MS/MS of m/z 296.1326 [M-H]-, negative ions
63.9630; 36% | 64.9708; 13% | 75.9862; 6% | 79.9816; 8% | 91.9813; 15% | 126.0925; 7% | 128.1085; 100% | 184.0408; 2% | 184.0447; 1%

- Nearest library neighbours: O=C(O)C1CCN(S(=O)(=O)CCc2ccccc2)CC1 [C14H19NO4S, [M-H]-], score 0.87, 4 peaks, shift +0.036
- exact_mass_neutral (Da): 297.1399
- Which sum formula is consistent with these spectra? C15H23NO3S
- Any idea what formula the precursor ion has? C15H22NO3S-
- Determine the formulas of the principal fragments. 128.1085 C7H14NO-, 91.9813 CH2NO2S-, 79.9816 H2NO2S-, 64.9708 HO2S-, 63.9630 O2S-
- Structure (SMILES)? Cc1ccccc1CS(=O)(=O)NCC1(O)CCCCC1
- Which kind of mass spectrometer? Bruker timsTOF Pro 2
- Collision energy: 40 eV
- Collision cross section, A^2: 171.7
